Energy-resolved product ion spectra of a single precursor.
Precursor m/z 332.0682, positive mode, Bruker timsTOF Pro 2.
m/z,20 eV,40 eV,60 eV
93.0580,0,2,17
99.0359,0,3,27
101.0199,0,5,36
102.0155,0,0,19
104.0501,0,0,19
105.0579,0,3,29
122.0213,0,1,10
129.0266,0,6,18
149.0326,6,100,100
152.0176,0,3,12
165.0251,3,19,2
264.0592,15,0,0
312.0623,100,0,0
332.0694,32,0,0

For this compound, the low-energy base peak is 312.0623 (C13H12F2N3O2S+) and the high-energy base peak is 149.0326 (C5H4F3N2+).
Adduct: [M+H]+
Fragments: 312.0623 C13H12F2N3O2S+, 264.0592 C12H11FN3OS+, 149.0326 C5H4F3N2+, 102.0155 C4H2F2N+
Formula: C13H12F3N3O2S
Smiles: CS(=O)c1cccc(NC(=O)Cn2ccc(C(F)(F)F)n2)c1
